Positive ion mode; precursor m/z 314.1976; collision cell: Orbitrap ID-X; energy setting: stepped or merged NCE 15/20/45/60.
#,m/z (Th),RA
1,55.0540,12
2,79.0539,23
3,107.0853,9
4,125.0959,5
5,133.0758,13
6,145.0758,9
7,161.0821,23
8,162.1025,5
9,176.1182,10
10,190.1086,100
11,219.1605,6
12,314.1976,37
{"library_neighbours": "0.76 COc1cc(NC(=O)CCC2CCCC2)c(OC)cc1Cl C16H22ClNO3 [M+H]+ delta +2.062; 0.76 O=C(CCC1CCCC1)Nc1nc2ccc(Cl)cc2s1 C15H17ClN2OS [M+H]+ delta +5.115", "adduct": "[M+H]+", "formula": "C17H23N5O", "fragments": "190.1086 C9H12N5+, 161.0821 C8H9N4+, 125.0959 C8H13O+, 107.0853 C8H11+, 79.0539 C6H7+, 55.0540 C4H7+", "groups": "amide; benzene ring", "smiles": "Cc1ccc(-n2nnnc2CNC(=O)CCC2CCCC2)cc1"}
